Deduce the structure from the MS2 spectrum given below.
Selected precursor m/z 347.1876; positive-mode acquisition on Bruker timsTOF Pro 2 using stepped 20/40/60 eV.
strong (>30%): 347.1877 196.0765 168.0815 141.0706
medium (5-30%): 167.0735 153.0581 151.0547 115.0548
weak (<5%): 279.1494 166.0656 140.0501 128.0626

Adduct [M+H]+ -> M = 347.1876 - 1.0073 = 346.1803 Da
Tolerance 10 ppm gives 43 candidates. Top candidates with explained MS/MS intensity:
C18H23FN4O2 -0.5 ppm, 99%
C19H27N2O2P -2.0 ppm, 99%
C21H22N4O +2.8 ppm, 100%
Rather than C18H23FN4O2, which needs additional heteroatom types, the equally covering C21H22N4O is selected (+2.8 ppm, RDBE 13).
Fragment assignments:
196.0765 C13H10NO+, loss of C8H13N3
168.0815 C12H10N+, loss of C9H13N3O
167.0735 C12H9N+, loss of C9H14N3O
153.0581 C11H7N+, loss of C10H16N3O
151.0547 C12H7+, loss of C9H16N4O
Everything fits Cc1nc(-c2ccccc2)ccc1C(=O)N1CCCC(n2cccn2)C1, a C21H22N4O molecule.
